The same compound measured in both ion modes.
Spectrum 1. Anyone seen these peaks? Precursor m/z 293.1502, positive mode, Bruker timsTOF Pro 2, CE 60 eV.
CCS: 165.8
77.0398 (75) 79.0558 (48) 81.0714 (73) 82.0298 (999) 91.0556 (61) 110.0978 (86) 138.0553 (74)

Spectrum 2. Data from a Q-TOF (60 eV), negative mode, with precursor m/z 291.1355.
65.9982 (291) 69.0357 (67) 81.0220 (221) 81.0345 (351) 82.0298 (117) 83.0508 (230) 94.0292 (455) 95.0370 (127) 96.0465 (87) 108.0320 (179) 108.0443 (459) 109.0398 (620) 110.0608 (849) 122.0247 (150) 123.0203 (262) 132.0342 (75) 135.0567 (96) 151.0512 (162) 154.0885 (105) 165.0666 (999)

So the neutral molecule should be 292.1429 from 293.1502 as [M+H]+, 292.1428 from 291.1355 as [M-H]-.
formula	C15H20N2O4
fragments	from the [M+H]+ precursor, 138.0553 C7H8NO2+, 110.0978 C7H12N+, 82.0298 C4H4NO+, 81.0714 C6H9+, 77.0398 C6H5+
smiles	CCc1onc(C)c1C(=O)N1CC2CCCC2(C(=O)O)C1
